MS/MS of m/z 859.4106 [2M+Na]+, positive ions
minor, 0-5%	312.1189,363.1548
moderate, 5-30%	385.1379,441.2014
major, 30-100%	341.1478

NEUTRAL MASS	418.2104
FORMULA	C22H30N2O6
FRAGMENTS	385.1379 C18H22N2NaO6+; 341.1478 C17H22N2NaO4+
NAME	tert-butyl 3-{2-[2-(2,3-dihydro-1,4-benzodioxin-5-yl)pyrrolidin-1-yl]-2-oxoethoxy}azetidine-1-carboxylate
SMILES	CC(C)(C)OC(=O)N1CC(OCC(=O)N2CCCC2c2cccc3c2OCCO3)C1
INSTRUMENT	Bruker timsTOF Pro 2
COLLISION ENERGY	60 eV
CCS	287.7
